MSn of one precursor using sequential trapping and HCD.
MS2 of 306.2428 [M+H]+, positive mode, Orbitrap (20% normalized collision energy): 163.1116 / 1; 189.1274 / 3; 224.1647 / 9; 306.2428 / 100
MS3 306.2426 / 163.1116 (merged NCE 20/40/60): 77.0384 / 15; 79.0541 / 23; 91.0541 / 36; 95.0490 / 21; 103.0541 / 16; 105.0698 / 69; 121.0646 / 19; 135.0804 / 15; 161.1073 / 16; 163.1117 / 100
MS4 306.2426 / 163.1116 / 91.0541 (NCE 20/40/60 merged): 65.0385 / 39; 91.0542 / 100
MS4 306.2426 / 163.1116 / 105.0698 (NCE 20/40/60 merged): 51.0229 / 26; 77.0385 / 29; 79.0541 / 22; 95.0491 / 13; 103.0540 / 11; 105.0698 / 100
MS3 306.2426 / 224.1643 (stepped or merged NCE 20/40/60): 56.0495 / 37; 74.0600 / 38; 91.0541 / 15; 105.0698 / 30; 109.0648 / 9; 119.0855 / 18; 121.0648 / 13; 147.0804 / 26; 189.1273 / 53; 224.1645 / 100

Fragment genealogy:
C19H32NO2+, minus C8H17NO gives C11H15O+, minus C4H8O gives C7H7+
C19H32NO2+, minus C8H17NO gives C11H15O+, minus C3H6O gives C8H9+
C19H32NO2+, minus C6H10 gives C13H22NO2+
1. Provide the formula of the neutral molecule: C19H31NO2
2. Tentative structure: Cc1ccc(C(C)C)c(OCC(O)CNC2CCCCC2)c1
